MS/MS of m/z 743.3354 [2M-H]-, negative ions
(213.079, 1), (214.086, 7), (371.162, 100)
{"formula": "C21H20N6O", "smiles": "CCc1cc(=O)[nH]c(-c2ccc(NCc3ccc(-n4ccnc4)cc3)nc2)n1", "instrument": "Bruker timsTOF Pro 2", "collision_energy": "20/40/60 eV combined", "ccs": "268.5"}
